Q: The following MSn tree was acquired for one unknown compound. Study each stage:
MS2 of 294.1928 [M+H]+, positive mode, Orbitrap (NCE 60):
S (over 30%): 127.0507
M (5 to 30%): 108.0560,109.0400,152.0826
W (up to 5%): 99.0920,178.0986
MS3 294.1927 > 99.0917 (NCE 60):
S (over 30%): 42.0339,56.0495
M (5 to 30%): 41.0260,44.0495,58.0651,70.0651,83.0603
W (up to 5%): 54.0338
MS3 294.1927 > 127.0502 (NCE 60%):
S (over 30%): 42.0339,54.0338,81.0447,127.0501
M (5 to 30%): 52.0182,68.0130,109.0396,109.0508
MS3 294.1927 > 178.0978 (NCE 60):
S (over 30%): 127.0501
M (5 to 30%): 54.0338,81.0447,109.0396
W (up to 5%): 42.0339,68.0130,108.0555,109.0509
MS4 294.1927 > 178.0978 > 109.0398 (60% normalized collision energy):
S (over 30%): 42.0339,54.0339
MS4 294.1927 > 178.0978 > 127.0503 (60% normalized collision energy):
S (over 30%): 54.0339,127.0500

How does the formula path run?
C14H24N5O2+ -(C9H13N3O2)-> C5H11N2+
C14H24N5O2+ -(C5H12N2O)-> C9H12N3O+ -(C4H7N)-> C5H5N2O+
1. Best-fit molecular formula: C14H23N5O2
2. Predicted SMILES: CC(C)NC(=O)CN1CCN(C(=O)c2cn(C)cn2)CC1
